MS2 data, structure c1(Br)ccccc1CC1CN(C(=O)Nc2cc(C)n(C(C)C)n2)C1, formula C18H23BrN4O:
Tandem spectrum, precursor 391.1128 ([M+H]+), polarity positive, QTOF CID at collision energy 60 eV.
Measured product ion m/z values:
m=124.0511 h=100 "C5H6N3O+"
m=168.9655 h=23 "C7H6Br+"
m=129.0706 h=10 "C10H9+"
m=130.0781 h=8 "C10H10+"
m=96.0566 h=8 "C4H6N3+"
m=115.0548 h=6 "C9H7+"
m=166.0979 h=3 "C8H12N3O+"
